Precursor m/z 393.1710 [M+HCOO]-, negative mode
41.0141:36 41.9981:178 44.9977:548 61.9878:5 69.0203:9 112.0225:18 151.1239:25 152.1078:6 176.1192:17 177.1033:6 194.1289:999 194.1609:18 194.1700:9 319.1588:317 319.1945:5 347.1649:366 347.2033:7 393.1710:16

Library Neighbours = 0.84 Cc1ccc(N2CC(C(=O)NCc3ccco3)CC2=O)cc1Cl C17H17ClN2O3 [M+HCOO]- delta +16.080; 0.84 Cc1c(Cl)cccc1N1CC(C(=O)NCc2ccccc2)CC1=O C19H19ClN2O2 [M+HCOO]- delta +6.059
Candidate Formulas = C15H26ClFN4O2 (-0.1 ppm), C15H25F5O3 (+1.2 ppm), C16H24N6OS (-1.2 ppm), C18H33ClS2 (+4.5 ppm); 24 CHNOPSFCl formulas within 5 ppm
Formula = C16H24N6OS
Precursor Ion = C17H25N6O3S-
Fragments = 347.1649 C16H23N6OS-; 41.9981 CNO-
Smiles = Cc1csc(CCNC(=O)CC2(Cn3cnnn3)CCCCC2)n1
Instrument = Orbitrap ID-X
Collision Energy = stepped or merged NCE 15/20/60
